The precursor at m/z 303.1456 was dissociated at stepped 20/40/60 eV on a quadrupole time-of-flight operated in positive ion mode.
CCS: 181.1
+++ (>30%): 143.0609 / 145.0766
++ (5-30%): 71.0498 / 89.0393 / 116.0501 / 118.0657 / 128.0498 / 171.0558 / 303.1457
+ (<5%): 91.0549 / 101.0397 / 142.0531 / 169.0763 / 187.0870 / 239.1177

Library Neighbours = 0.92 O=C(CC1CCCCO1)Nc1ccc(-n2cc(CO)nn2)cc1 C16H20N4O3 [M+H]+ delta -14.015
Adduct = [M+H]+
Formula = C15H18N4O3
Precursor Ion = C15H19N4O3+
Name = N-{4-[4-(hydroxymethyl)-1H-1,2,3-triazol-1-yl]phenyl}-2-(oxolan-2-yl)acetamide
Smiles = O=C(CC1CCCO1)Nc1ccc(-n2cc(CO)nn2)cc1
